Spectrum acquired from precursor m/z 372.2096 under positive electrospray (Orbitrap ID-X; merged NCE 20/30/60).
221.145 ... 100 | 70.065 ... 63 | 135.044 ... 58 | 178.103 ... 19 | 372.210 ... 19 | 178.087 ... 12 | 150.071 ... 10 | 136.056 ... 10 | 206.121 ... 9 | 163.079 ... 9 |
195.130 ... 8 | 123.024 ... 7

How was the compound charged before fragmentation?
[M+H]+
Q: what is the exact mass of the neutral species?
371.2009
Possible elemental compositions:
C13H25N9O4 (-1.7 ppm), C23H30ClNO (+2.0 ppm), C14H26FN9S (+2.0 ppm), C21H26FN3O2 (+3.8 ppm), C11H24F3N9O2 (+4.9 ppm); 24 CHNOPSFCl formulas within 5 ppm
From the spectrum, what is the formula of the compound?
C21H26FN3O2
Write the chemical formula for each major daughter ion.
221.145 C13H18FN2+, 178.103 C11H13FN+, 178.087 C10H12NO2+, 135.044 C8H7O2+, 70.065 C4H8N+
Predicted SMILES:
COc1ccccc1C(=O)NC(C)c1cc(F)ccc1N1CCN(C)CC1
Which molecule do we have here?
N-{1-[5-fluoro-2-(4-methylpiperazin-1-yl)phenyl]ethyl}-2-methoxybenzamide
